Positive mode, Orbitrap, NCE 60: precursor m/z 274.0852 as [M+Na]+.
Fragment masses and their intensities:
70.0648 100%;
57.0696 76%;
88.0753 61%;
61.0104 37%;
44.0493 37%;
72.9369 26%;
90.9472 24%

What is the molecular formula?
C13H14FNO3
What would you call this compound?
1-(4-fluorobenzoyl)piperidine-3-carboxylic Acid
Q: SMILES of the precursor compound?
c1cc(C(=O)N2CCCC(C(=O)O)C2)ccc1F
